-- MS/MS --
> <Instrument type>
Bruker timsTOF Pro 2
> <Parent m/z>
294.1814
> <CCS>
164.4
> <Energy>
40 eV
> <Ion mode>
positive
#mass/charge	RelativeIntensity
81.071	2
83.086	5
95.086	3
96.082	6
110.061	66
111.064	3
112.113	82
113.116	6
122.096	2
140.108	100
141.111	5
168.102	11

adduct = [M+H]+
formula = C15H23N3O3
smiles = C1CCCCN(CC(=O)NCc2oc(C)nc2C)C(=O)C1
